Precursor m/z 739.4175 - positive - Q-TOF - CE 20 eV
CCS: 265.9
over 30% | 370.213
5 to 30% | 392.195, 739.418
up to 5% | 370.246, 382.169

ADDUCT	[2M+H]+
FORMULA	C21H27N3O3
PRECURSOR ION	C42H55N6O6+
FRAGMENTS	370.213 C21H28N3O3+
